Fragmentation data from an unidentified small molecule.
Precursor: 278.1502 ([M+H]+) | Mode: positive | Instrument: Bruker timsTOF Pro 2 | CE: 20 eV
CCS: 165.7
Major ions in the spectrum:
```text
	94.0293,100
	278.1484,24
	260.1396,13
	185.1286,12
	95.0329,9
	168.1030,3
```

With [M+H]+ as the ion type, we get M = 278.1502 - 1.0073 = 277.1429.
Note: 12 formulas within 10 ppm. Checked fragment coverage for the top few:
C14H19N3O3 +1.0 ppm, 100%
C11H20FN3O4 -3.1 ppm, 27%
C8H20N7O2P +4.7 ppm, 94%
C12H18F3N3O +9.8 ppm, 83%
C14H19N3O3 explains the most fragment signal, so it is taken as the formula (+1.0 ppm, 7 rings plus double bonds).
MS2 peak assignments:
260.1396 C14H18N3O2+, loss of water (H2O)
185.1286 C9H17N2O2+, loss of C5H3NO
168.1030 C9H14NO2+, loss of C5H6N2O
94.0293 C5H4NO+, loss of C9H16N2O2
Likely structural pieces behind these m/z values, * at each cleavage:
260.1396 *CCCC(*)C1NC(=O)CCC1NC(=O)c1cc[nH]c1
185.1286 *NC1CCC(=O)NC1C1CCCO1
168.1030 *C1CCC(=O)NC1C1CCCO1
94.0293 *C(=O)c1cc[nH]c1
These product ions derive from O=C1CCC(NC(=O)c2cc[nH]c2)C(C2CCCO2)N1, molecular formula C14H19N3O3.
